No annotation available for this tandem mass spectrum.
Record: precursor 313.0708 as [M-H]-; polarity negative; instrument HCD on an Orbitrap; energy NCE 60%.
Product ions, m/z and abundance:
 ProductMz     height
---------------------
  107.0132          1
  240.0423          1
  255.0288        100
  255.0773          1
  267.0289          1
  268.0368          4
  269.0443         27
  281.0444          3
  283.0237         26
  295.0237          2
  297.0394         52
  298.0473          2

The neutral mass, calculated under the [M-H]- assumption, is 313.0708 + 1.0073 = 314.0781 Da.
35 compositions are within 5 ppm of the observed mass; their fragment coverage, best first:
C15H16F2O3S -2.4 ppm, 99%
C17H14O6 -3.1 ppm, 99%
C8H16FN4O6P -3.4 ppm, 99%
C9H15F5O6 -2.6 ppm, 98%
Fragment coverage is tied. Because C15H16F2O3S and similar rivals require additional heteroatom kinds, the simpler C17H14O6 is chosen (-3.1 ppm; RDBE 11).
Proposed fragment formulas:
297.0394 C16H9O6-, loss of CH4
283.0237 C15H7O6-, loss of C2H6
269.0443 C15H9O5-, loss of C2H4O
268.0368 C15H8O5-, loss of C2H5O
255.0288 C14H7O5-, loss of C3H6O
Into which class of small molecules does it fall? Phenylpropanoids and polyketides / Flavonoids
Anyone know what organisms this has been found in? Lethedon tannensis, Artemisia gmelinii and 12 more
Identification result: Velutin (C17H14O6) with SMILES COc1cc(O)c2c(=O)cc(-c3ccc(O)c(OC)c3)oc2c1.
